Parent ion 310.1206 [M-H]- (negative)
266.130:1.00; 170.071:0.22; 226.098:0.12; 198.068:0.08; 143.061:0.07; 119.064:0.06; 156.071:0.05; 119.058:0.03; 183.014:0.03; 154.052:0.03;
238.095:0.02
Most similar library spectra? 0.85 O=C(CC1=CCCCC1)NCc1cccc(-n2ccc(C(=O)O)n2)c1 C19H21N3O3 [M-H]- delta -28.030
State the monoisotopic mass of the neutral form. 311.1270
What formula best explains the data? C17H17N3O3
Elemental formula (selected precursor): C17H16N3O3-
Can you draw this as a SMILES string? O=C(O)c1ccn(-c2cccc(CNC(=O)C3CC34CC4)c2)n1
MS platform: Bruker timsTOF Pro 2
Energy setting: 20/40/60 eV combined
Collision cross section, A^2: 185.1
